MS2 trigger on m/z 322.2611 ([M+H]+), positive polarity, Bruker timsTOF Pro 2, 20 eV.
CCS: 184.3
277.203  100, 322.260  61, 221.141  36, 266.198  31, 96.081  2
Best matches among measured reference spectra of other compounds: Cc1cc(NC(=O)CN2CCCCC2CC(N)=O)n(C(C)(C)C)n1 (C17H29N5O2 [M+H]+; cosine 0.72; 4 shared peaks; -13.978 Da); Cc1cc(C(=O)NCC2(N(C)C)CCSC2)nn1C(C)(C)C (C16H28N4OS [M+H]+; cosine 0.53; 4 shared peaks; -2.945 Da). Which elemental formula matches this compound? C17H31N5O. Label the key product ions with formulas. 277.203 C15H25N4O+; 266.198 C13H24N5O+; 221.141 C11H17N4O+. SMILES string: Cc1cc(NC(=O)CN2CCCC(N(C)C)C2)n(C(C)(C)C)n1.
